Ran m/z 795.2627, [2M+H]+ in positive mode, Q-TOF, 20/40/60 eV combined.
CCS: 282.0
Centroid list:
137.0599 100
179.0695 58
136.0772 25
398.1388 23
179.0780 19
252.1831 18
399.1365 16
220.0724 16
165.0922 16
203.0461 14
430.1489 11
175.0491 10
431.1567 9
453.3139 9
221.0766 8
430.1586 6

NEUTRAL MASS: 397.1274
FORMULA: C20H19N3O6
FRAGMENTS: 220.0724 C10H10N3O3+; 179.0695 C10H11O3+; 165.0922 C10H13O2+; 137.0599 C8H9O2+; 136.0772 C8H10NO+
SMILES: COc1ccc(C(CC(=O)O)NC(=O)Cn2c(=O)[nH]c3ccccc3c2=O)cc1
